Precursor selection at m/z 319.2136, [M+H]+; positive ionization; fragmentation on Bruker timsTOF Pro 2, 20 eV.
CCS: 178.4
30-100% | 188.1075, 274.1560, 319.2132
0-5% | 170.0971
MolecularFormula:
C17H26N4O2
Structure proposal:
Cc1ccc(N2CCCC2)c(C(=O)NCCNC(=O)N(C)C)c1
